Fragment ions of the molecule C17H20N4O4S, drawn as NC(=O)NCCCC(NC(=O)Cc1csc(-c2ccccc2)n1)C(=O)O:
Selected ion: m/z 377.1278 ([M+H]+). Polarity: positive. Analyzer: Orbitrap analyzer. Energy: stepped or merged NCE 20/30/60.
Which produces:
moz = { 377.1284, 360.1013, 316.1118, 220.0428, 219.0587, 202.0320, 201.0481, 176.1030, 174.0370, 159.0763, 115.0865, 114.0549, 113.0708, 104.0491, 70.9946, 70.0649, 44.9792 };
relInt = { 5, 58, 12, 14, 4, 22, 21, 2, 100, 3, 5, 9, 4, 7, 27, 20, 3 };
ion = ["C17H21N4O4S+", "C17H18N3O4S+", "C16H18N3O2S+", "", "C11H11N2OS+", "C11H8NOS+", "C11H9N2S+", "C6H14N3O3+", "C10H8NS+", "C6H11N2O3+", "C5H11N2O+", "C5H8NO2+", "C5H9N2O+", "", "", "C4H8N+", ""]
